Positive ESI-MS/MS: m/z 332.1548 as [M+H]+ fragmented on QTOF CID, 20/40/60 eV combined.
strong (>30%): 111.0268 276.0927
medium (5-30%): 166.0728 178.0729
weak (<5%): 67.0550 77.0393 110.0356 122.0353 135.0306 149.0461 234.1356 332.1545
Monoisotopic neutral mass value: 331.1467
Precursor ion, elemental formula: C16H22N5OS+
Q: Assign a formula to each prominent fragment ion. 276.0927 C12H14N5OS+, 178.0729 C7H8N5O+, 111.0268 C6H7S+
What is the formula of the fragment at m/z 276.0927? C12H14N5OS+
Q: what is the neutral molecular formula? C16H21N5OS
Note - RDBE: 9
In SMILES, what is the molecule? Cc1ccsc1CN(C)c1nc2c(cnn2C(C)(C)C)c(=O)[nH]1
